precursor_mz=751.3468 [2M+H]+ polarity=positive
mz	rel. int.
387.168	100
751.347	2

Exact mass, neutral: 375.1695
Best-fit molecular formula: C21H21N5O2
Instrument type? Bruker timsTOF Pro 2
Energy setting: 20 eV
Collision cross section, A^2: 268.3
